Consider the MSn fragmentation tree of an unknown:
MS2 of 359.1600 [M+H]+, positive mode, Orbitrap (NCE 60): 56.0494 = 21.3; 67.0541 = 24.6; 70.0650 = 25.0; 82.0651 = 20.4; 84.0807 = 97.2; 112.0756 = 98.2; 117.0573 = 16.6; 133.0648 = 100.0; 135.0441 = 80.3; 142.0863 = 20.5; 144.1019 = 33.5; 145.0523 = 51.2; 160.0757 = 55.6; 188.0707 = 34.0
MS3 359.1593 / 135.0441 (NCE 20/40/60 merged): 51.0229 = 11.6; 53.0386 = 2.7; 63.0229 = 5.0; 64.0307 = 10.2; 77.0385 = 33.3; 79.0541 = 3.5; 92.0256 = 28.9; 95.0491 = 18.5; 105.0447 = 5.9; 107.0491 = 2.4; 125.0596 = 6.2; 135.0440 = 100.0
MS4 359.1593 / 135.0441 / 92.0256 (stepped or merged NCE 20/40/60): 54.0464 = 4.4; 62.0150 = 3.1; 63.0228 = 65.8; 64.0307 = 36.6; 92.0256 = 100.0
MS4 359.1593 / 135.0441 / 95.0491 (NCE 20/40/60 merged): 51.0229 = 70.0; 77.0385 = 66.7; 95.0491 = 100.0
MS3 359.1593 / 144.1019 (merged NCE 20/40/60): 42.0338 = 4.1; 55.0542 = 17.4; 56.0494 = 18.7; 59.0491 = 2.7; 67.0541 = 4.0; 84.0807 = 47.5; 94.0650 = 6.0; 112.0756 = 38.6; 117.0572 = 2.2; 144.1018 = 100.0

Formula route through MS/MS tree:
C19H23N2O5+, minus C11H16N2O3 gives C8H7O2+, minus C2H3O gives C6H4O+
C19H23N2O5+, minus C11H16N2O3 gives C8H7O2+, minus C2O gives C6H7O+
C19H23N2O5+, minus C12H9NO3 gives C7H14NO2+
1. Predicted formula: C19H22N2O5
2. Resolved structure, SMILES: COC(=O)C1CCN(C(=O)Cc2cc(-c3ccc(OC)cc3)on2)CC1
